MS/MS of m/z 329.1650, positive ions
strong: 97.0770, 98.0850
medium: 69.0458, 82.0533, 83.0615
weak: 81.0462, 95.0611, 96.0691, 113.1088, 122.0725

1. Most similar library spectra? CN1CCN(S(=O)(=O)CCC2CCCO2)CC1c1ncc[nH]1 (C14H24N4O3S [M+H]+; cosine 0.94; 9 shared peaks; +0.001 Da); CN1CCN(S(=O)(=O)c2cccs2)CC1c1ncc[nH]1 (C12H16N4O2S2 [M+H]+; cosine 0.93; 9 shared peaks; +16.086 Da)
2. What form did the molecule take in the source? [M+H]+
3. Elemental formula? C14H24N4O3S
4. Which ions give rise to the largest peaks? 122.0725 C6H8N3+, 98.0850 C5H10N2+, 97.0770 C5H9N2+, 96.0691 C5H8N2+, 83.0615 C4H7N2+, 82.0533 C4H6N2+, 81.0462 C4H5N2+, 69.0458 C3H5N2+
5. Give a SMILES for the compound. CN1CCN(S(=O)(=O)CC2CCCCO2)CC1c1ncc[nH]1
6. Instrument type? Bruker timsTOF Pro 2
7. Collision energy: 60 eV
8. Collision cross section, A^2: 172.0
